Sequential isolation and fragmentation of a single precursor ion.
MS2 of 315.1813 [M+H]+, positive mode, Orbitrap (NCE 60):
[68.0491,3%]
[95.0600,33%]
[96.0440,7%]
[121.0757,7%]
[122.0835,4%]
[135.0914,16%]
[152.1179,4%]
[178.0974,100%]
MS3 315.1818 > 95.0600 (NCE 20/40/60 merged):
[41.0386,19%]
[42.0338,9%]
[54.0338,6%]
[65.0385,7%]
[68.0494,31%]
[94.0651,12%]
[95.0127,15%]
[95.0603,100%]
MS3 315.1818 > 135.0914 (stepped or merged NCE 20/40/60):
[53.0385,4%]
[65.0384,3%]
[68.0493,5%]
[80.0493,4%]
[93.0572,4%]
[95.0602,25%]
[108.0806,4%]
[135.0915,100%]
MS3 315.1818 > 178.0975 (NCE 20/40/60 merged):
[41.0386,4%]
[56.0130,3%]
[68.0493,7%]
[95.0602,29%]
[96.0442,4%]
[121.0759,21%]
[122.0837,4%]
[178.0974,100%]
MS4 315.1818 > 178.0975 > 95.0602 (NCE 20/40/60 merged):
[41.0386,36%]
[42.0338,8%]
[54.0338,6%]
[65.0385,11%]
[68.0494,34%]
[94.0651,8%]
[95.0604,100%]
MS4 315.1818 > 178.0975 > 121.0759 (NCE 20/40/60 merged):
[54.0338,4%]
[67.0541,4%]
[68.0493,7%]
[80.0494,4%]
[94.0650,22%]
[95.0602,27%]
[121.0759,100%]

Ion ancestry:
C17H23N4O2+ -(C12H16N2O2)-> C5H7N2+
C17H23N4O2+ -(C9H12N2O2)-> C8H11N2+
C17H23N4O2+ -(C8H11NO)-> C9H12N3O+ -(C4H5NO)-> C5H7N2+
C17H23N4O2+ -(C8H11NO)-> C9H12N3O+ -(C2H3NO)-> C7H9N2+
Q: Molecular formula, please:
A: C17H22N4O2
Q: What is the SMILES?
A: CCOc1ccc(NC(=O)N2CC(Cn3cc(C)cn3)C2)cc1
